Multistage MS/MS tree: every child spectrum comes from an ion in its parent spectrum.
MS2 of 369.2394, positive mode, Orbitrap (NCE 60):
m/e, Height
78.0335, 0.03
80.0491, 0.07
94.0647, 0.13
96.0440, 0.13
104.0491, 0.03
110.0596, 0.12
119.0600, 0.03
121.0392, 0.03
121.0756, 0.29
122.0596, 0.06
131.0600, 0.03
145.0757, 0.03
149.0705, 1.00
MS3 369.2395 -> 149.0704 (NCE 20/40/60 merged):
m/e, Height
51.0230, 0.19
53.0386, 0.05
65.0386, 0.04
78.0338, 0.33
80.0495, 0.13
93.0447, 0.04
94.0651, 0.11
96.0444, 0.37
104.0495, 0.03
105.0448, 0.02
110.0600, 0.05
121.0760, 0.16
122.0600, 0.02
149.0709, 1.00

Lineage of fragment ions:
C20H29N6O+ -(C12H20N4)-> C8H9N2O+
Adduct: [M+H]+
Formula: C20H28N6O
Smiles: Cc1cc(N2CCN(C(=O)c3cccnc3N(C)C)CC2)nc(C(C)C)n1
Name: N,N-dimethyl-3-{4-[6-methyl-2-(propan-2-yl)pyrimidin-4-yl]piperazine-1-carbonyl}pyridin-2-amine
